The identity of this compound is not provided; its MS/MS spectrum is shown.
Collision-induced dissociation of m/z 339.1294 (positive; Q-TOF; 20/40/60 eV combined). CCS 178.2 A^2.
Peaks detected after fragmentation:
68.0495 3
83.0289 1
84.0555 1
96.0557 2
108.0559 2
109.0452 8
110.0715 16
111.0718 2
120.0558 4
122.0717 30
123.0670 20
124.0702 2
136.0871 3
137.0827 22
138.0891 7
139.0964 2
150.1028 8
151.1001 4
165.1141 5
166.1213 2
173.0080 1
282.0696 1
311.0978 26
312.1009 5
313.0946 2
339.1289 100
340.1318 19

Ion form [M+H]+; neutral M computed as 339.1294 - 1.0073 = 338.1221.
Of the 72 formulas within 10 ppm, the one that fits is C15H19FN4O2S (+2.5 ppm, RDBE 8).
Which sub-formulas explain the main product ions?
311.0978 C13H16FN4O2S+, loss of ethylene (C2H4)
150.1028 C8H12N3+, loss of C7H8FNO2S
137.0827 C6H9N4+, loss of C9H11FO2S
136.0871 C7H10N3+, loss of C8H10FNO2S
123.0670 C5H7N4+, loss of C10H13FO2S
122.0717 C6H8N3+, loss of C9H12FNO2S
120.0558 C6H6N3+, loss of C9H14FNO2S
110.0715 C5H8N3+, loss of C10H12FNO2S
109.0452 C7H6F+, loss of C8H14N4O2S; fluorobenzyl
The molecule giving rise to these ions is O=S(=O)(NCc1nnc(C2CCC2)n1C)c1cccc(F)c1C (C15H19FN4O2S).
